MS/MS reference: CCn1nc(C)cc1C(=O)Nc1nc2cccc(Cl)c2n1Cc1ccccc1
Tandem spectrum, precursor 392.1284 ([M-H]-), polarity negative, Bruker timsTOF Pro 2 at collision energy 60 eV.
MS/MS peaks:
(258.0547, 4) (C12H9ClN5-), (243.0439, 4), (191.9968, 100) (C8H3ClN3O-), (165.0098, 11), (156.0203, 12) (C8H2N3O-), (151.0062, 3) (C7H4ClN2-), (81.0449, 10) (C4H5N2-)
CCS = 208.5
